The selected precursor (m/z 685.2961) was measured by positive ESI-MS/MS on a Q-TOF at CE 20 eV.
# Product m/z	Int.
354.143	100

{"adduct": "[2M+Na]+", "neutral_mass": "331.1532", "formula": "C17H21N3O4"}
